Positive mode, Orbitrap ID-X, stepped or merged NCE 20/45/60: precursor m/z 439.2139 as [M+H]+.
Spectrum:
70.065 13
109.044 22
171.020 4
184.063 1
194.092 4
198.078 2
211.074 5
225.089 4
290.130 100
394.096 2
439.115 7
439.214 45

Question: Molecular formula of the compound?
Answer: C24H27FN4O3
Question: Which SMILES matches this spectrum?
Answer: C12(CCN(CC(=O)NCCc3ccccc3)CC1)NC(=O)N(Cc1ccc(F)cc1)C2=O
